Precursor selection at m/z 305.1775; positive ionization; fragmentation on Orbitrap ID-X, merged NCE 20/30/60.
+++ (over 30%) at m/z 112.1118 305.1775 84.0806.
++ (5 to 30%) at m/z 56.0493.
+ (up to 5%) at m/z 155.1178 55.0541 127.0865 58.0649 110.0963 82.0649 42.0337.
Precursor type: [M+H]+
Write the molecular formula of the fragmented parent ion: C16H22FN4O+
Annotated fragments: 112.1118 C7H14N+; 84.0806 C5H10N+; 56.0493 C3H6N+; 55.0541 C4H7+
Fragment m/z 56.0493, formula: C3H6N+
Which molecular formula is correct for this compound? C16H21FN4O
Any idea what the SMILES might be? CCN1CCCC1CNc1nnc(Cc2ccccc2F)o1
